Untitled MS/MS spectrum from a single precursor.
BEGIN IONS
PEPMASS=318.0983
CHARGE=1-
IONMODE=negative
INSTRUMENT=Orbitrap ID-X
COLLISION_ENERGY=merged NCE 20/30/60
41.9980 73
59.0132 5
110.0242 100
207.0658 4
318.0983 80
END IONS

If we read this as [M-H]-, the neutral should be 318.0983 + 1.0073 = 319.1056 Da.
Within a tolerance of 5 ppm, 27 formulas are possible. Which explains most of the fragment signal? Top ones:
C16H17NO6 0.0 ppm, 100%
C9H17N7O4S -2.2 ppm, 100%
C11H18ClN5O4 +2.6 ppm, 100%
The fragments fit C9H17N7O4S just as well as C16H17NO6, but the true formula is C16H17NO6 (0.0 ppm, RDBE 9).
Proposed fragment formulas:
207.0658 C11H11O4-, loss of C5H5NO2
110.0242 C5H4NO2-, loss of C11H12O4
59.0132 C2H3O2-, loss of C14H13NO4; acetate or sugar cross-ring ion
41.9980 CNO-, loss of C15H16O5; cyanate
Candidate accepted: COc1ccc(C(CC(=O)O)NC(=O)c2ccco2)cc1OC, C16H17NO6.
